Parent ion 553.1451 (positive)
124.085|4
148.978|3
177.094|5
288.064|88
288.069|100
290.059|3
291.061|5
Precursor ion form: [2M+Na]+
Assigned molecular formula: C13H15NO3S
What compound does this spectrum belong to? 4-ethoxy-N-methylnaphthalene-1-sulfonamide
Any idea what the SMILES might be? CCOc1ccc(S(=O)(=O)NC)c2ccccc12
Which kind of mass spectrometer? Bruker timsTOF Pro 2
Which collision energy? 40 eV
Collision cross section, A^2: 229.5
